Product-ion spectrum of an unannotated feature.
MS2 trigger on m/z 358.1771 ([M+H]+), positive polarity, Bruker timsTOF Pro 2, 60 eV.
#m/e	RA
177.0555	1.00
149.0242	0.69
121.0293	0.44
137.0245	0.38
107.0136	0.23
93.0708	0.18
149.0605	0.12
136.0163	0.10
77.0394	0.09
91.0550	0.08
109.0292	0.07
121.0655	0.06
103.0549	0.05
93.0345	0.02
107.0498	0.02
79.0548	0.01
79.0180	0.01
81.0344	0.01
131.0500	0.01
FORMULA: C19H23N3O4
SMILES: Cc1nnc(C2CCCN(C(=O)c3ccc4c(c3)OCCCO4)C2C)o1
